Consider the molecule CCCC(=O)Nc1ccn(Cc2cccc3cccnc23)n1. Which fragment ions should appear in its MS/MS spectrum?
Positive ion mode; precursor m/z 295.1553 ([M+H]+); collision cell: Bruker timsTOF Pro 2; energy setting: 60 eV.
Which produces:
strong (>30%): 115.0545 141.0577 142.0655
medium (5-30%): 89.0385 116.0497
weak (<5%): 140.0500
